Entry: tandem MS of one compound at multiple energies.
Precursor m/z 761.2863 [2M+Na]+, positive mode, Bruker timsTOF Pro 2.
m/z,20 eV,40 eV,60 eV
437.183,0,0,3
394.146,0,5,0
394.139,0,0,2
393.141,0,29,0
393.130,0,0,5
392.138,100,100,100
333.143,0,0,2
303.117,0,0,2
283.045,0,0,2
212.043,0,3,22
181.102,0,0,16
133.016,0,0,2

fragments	392.138 C23H19N3NaO2+; 212.043 C9H7N3NaO2+; 181.102 C14H13+
formula	C23H19N3O2
smiles	CC(NC(=O)c1n[nH]c(=O)c2ccccc12)(c1ccccc1)c1ccccc1
name	N-(1,1-diphenylethyl)-4-oxo-3,4-dihydrophthalazine-1-carboxamide
